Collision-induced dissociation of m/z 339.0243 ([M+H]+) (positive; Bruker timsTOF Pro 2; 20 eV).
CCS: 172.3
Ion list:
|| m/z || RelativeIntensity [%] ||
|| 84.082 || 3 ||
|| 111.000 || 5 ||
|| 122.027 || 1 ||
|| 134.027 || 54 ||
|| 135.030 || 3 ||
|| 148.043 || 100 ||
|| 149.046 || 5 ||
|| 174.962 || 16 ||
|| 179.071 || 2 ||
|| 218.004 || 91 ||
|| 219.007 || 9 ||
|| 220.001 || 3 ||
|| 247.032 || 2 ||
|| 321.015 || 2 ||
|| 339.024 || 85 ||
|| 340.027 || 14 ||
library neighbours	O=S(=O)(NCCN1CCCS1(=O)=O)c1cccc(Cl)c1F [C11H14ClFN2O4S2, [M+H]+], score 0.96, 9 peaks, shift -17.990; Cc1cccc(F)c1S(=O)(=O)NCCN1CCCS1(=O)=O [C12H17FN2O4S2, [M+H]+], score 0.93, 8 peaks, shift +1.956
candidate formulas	C10H7N6O6P (+1.6 ppm), C8H9F2N6O3PS (+2.3 ppm), C11H15ClN2O4S2 (+2.5 ppm), C12H7F5N2O2S (+6.5 ppm), C13H11Cl2F3N2O (-9.0 ppm); 131 CHNOPSFCl formulas within 10 ppm
formula	C11H15ClN2O4S2
precursor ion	C11H16ClN2O4S2+
fragments	218.004 C8H9ClNO2S+, 174.962 C6H4ClO2S+, 148.043 C5H10NO2S+, 134.027 C4H8NO2S+, 111.000 C6H4Cl+
rdbe	5
name	3-chloro-N-[2-(1,1-dioxo-1lambda6,2-thiazolidin-2-yl)ethyl]benzene-1-sulfonamide
smiles	O=S(=O)(NCCN1CCCS1(=O)=O)c1cccc(Cl)c1
